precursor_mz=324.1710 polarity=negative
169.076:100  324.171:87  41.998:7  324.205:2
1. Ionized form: [M-H]-
2. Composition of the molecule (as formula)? C19H23N3O2
3. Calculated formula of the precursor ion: C19H22N3O2-
4. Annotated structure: Cc1nc(-c2ccccc2)ncc1C(=O)NC1CCC(CO)CC1
5. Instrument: Orbitrap ID-X
6. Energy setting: NCE 20%
